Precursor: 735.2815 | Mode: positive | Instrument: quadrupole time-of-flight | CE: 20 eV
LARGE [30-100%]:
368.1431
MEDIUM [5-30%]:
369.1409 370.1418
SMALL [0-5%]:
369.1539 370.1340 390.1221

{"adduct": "[2M+H]+", "formula": "C20H21N3O2S", "precursor_ion": "C40H43N6O4S2+"}
